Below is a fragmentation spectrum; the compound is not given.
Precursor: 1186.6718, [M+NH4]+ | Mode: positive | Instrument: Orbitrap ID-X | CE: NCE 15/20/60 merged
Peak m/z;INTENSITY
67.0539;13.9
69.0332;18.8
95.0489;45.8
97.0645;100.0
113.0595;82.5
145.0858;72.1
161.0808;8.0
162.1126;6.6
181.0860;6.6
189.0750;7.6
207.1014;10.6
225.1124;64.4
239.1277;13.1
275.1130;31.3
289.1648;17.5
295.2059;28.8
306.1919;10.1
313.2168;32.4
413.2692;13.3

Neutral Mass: 1168.6393
Precursor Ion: C60H100NO22+
Fragments: 413.2692 C26H37O4+, 313.2168 C21H29O2+, 275.1130 C12H19O7+, 113.0595 C6H9O2+, 97.0645 C6H9O+, 95.0489 C6H7O+, 69.0332 C4H5O+, 67.0539 C5H7+
Formula: C60H96O22
Rdbe: 13
Class: Lipids and lipid-like molecules > Steroids and steroid derivatives
Np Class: Terpenoids / Steroids
Groups: ester; ketone; alcohol; methoxy; glycoside; steroid-type tetracycle
Smiles: CC=C(C)C(=O)OC1CC2C(CC=C3CC(OC4CC(OC)C(OC5CC(OC)C(OC6CC(OC)C(OC7CC(OC)C(OC8OC(CO)C(O)C(O)C8O)C(C)O7)C(C)O6)C(C)O5)C(C)O4)CCC32C)C2(O)CCC(C(C)=O)C12C
Name: Hoodigoside I
